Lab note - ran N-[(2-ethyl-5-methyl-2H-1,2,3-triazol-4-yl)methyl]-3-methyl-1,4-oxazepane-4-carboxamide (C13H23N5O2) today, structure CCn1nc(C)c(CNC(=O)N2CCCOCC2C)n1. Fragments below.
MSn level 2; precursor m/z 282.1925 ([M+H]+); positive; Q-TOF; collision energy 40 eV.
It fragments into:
Tall, >30%: 84.0451 [C4H6NO+], 96.0560 [C4H6N3+], 116.1079 [C6H14NO+], 124.0877 [C6H10N3+] | Medium, 5-30%: 86.0605 [C4H8NO+], 88.0759 [C4H10NO+], 98.0969 [C6H12N+], 142.0872 [C7H12NO2+]
CCS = 168.5
